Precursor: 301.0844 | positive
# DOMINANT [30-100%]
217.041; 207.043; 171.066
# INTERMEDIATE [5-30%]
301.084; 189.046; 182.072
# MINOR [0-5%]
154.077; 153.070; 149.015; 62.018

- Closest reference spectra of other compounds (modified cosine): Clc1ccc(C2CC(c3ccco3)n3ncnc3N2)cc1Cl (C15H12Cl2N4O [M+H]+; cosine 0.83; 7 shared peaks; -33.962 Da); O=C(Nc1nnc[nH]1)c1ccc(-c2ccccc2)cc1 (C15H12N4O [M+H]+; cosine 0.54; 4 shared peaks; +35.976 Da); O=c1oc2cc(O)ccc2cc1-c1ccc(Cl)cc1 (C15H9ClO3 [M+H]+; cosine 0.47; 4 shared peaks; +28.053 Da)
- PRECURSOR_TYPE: [M+H]+
- Which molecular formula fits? C15H13ClN4O
- Key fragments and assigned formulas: 217.041 C13H10ClO+, 207.043 C9H8ClN4+, 171.066 C9H7N4+
- How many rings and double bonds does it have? 11
- What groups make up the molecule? benzene ring; furan; aryl chloride
- Best-matching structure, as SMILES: Clc1ccccc1C1CC(c2ccco2)n2ncnc2N1
- Which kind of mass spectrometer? Orbitrap ID-X
- CE: 30% (normalized)
